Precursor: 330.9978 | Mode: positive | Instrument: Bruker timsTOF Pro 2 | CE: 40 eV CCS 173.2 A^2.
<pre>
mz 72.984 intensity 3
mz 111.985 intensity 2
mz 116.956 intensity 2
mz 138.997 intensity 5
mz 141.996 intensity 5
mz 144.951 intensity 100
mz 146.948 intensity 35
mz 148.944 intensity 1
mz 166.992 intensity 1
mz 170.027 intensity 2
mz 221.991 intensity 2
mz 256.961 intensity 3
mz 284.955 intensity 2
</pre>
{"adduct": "[M+H]+", "neutral_mass": "329.9900", "formula": "C12H11ClN2O3S2", "precursor_ion": "C12H12ClN2O3S2+", "smiles": "CCOC(=O)c1csc(CNC(=O)c2ccc(Cl)s2)n1"}
